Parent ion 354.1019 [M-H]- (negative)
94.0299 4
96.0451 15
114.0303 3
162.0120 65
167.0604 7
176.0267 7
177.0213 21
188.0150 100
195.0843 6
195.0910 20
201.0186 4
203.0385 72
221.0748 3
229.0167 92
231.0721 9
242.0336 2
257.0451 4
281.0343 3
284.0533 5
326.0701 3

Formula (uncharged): C19H18ClN3O2. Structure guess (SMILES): C(=O)(NCc1ccco1)C1CCCN1c1ccnc2ccc(Cl)cc12. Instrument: Bruker timsTOF Pro 2. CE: 40 eV. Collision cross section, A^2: 184.5.
